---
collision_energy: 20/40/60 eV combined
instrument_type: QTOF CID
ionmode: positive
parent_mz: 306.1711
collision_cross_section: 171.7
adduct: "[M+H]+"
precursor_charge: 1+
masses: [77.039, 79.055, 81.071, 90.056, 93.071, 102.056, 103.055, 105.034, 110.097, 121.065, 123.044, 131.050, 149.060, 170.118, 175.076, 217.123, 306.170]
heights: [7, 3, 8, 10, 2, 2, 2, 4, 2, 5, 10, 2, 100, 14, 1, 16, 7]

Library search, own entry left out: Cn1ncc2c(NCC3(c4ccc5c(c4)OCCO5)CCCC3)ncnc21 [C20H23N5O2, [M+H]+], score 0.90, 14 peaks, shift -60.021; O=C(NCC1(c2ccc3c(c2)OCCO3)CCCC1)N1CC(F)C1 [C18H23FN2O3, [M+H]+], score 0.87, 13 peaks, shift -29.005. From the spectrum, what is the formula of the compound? C17H23NO4. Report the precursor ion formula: C17H24NO4+. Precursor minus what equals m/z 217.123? C3H7NO2. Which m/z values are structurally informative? 77.039 = phenyl. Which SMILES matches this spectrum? COCC(=O)NCC1(c2ccc3c(c2)OCCO3)CCCC1. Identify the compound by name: N-{[1-(2,3-dihydro-1,4-benzodioxin-6-yl)cyclopentyl]methyl}-2-methoxyacetamide.
